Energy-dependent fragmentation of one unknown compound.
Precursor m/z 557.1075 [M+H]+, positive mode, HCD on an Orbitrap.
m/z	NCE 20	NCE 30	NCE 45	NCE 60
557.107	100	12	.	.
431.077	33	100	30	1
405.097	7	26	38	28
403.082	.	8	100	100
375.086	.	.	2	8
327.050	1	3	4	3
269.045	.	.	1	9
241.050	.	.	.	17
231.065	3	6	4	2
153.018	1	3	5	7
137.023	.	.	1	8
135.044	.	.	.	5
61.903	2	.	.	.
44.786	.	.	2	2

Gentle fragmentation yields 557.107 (C30H21O11+) as the main ion, while stronger fragmentation makes 403.082 (C23H15O7+) the main ion.
FORMULA	C30H20O11
CLASS	Biflavonoids and polyflavonoids
NAME	3'-Hydroxy-Volkensiflavon
SMILES	O=C1c2c(O)cc(O)cc2OC(c2ccc(O)c(O)c2)C1c1c(O)cc(O)c2c(=O)cc(-c3ccc(O)cc3)oc12
